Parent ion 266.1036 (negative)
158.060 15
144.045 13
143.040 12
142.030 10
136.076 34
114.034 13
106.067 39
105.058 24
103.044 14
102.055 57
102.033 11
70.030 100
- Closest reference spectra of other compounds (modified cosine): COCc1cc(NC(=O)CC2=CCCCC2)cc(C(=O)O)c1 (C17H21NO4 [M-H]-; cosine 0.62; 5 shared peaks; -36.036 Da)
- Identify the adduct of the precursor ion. [M-H]-
- Which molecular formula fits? C13H17NO5
- Give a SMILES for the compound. COCc1cc(NC(=O)C(C)OC)cc(C(=O)O)c1
- MS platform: Bruker timsTOF Pro 2
- CE: 60 eV
- Collision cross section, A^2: 173.8
